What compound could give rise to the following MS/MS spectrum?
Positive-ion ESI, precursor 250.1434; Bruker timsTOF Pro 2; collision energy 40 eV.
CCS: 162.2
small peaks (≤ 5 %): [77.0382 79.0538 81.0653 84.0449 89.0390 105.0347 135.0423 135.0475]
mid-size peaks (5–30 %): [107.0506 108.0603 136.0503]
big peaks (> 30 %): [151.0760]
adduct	[M+H]+
formula	C14H19NO3
smiles	C1(C(=O)NCc2ccc(OC)c(OC)c2)CCC1
